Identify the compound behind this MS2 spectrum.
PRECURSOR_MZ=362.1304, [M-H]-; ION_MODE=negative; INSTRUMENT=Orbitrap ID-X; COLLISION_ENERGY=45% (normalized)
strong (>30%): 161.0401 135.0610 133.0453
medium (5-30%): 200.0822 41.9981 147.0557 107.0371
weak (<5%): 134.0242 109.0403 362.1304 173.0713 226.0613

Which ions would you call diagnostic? 41.9981 = cyanate. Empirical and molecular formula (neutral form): C21H18FN3O2. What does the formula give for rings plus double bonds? 14. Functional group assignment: amide; benzene ring; pyrimidine; aryl fluoride. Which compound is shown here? 2-(4-fluorophenyl)-N-{4-[(4-methylpyrimidin-2-yl)oxy]phenyl}cyclopropane-1-carboxamide. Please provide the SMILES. Cc1ccnc(Oc2ccc(NC(=O)C3CC3c3ccc(F)cc3)cc2)n1.
